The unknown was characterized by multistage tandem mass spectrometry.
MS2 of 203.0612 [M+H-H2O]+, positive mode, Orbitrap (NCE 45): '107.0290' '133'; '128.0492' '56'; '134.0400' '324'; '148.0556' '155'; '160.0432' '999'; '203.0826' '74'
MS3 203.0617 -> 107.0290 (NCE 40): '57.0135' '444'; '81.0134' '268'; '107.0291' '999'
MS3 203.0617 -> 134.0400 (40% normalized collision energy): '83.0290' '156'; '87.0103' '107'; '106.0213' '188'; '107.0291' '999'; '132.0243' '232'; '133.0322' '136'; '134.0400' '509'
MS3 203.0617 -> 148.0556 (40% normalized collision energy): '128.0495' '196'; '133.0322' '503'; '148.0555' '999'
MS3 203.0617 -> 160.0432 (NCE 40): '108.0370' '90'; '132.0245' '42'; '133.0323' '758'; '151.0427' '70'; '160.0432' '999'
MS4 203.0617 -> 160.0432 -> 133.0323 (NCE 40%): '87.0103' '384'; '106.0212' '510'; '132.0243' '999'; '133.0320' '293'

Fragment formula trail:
C11H8FN2O+ -(C2HNO)-> C9H7FN+
C11H8FN2O+ -(C2H3O)-> C9H5FN2+ -(CHN)-> C8H4FN+
Question: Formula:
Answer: C11H9FN2O2
Question: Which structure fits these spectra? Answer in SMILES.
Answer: c1c(C(=O)O)nn(-c2ccc(F)cc2)c1C
